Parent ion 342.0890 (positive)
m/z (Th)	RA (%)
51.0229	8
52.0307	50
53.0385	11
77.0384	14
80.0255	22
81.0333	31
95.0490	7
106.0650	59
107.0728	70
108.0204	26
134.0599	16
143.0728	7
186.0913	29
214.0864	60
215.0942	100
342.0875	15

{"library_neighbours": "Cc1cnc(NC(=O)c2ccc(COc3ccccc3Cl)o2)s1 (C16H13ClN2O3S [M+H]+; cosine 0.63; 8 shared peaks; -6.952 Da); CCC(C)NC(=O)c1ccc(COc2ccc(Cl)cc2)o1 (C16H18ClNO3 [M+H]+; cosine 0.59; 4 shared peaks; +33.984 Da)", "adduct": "[M+H]+", "formula": "C19H16ClNO3", "precursor_ion": "C19H17ClNO3+", "fragments": "215.0942 C13H13NO2+; 214.0864 C13H12NO2+; 107.0728 C7H9N+; 106.0650 C7H8N+; 52.0307 C4H4+", "smiles": "CN(C(=O)c1ccc(COc2ccccc2Cl)o1)c1ccccc1", "instrument": "Orbitrap ID-X, MSn scans merged into one pseudo-MS2", "collision_energy": "NCE 20/30/40/60 merged"}
